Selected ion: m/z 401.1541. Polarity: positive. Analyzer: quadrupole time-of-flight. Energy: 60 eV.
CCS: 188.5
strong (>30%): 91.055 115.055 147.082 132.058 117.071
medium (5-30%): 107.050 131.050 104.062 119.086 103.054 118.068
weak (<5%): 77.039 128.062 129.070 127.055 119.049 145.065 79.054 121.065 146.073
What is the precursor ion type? [M+H]+. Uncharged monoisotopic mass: 400.1457. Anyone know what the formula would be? C21H24N2O4S. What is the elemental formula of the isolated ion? C21H25N2O4S+. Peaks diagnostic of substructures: 91.055 = benzyl/tropylium; 77.039 = phenyl. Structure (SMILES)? O=S(C)(=O)N1CCN(C(=O)C2(c3cccc(OC)c3)CC2)Cc2ccccc21. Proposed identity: 1-methanesulfonyl-4-[1-(3-methoxyphenyl)cyclopropanecarbonyl]-2,3,4,5-tetrahydro-1H-1,4-benzodiazepine.
